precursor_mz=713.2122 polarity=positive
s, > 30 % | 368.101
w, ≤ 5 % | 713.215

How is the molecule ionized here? [2M+Na]+
Top-ranked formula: C20H15N3O3
Annotated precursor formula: C40H30N6NaO6+
Instrument: Bruker timsTOF Pro 2
Energy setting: 20/40/60 eV combined
CCS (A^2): 241.0
